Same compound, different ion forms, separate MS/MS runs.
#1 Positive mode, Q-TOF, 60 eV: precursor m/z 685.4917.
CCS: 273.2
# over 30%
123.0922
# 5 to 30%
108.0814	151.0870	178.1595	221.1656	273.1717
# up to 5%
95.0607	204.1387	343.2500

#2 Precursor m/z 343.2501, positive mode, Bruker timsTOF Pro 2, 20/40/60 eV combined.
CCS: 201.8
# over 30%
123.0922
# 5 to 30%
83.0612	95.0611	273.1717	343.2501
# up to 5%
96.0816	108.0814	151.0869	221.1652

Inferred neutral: 342.2422 from 685.4917 as [2M+H]+; 342.2428 from 343.2501 as [M+H]+
- Formula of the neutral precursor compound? C20H30N4O
- MS2 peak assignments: from the [M+H]+ precursor, 273.1717 C15H21N4O+; 151.0869 C8H11N2O+; 123.0922 C7H11N2+; 108.0814 C7H10N+; 83.0612 C4H7N2+
- In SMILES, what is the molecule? Cc1c(NC(C)C(C)C)cccc1C(=O)NC(C)(C)c1cnn(C)c1
